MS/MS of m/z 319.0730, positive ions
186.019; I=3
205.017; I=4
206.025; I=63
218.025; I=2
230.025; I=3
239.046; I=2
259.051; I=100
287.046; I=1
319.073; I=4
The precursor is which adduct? [M+H]+. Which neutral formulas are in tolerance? C10H14F4N2O3S (-1.3 ppm), C13H13F3N2O2S (+2.3 ppm), C10H12ClFN6O3 (+4.3 ppm); 81 CHNOPSFCl formulas within 10 ppm. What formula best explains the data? C13H13F3N2O2S. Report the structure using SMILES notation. COCC(=O)Nc1cc(C(F)(F)F)ccc1SCCC#N. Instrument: Bruker timsTOF Pro 2. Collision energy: 20 eV. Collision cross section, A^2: 167.1.
